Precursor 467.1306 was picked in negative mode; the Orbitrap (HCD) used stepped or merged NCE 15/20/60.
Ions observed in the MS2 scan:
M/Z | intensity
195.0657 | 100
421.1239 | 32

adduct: [M+HCOO]-
formula: C19H22N2O9
neutral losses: CH2O2 (formic acid from the adduct) to 421.1239
class: Nucleosides, nucleotides, and analogues > Pyrimidine nucleosides
np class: Carbohydrates; Nucleosides
smiles: COc1cc(C)c(C(=O)OC2C(CO)OC(n3ccc(=O)[nH]c3=O)C2O)c(OC)c1
name: kipukasin D
reported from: Aspergillus versicolor
